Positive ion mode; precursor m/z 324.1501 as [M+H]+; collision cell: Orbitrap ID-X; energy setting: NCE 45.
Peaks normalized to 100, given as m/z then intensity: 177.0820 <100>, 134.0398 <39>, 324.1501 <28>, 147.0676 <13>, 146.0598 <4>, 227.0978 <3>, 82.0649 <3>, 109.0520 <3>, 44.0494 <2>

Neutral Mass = 323.1434
Precursor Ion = C19H19FN3O+
Fragments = 177.0820 C10H10FN2+, 147.0676 C9H9NO+, 134.0398 C8H5FN+
Formula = C19H18FN3O
Rdbe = 12
Groups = tertiary amine; nitrile; benzene ring; pyridine; piperidine; aryl fluoride
Smiles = N#Cc1ccc(CN2CC3CC(C2)c2cccc(=O)n2C3)c(F)c1
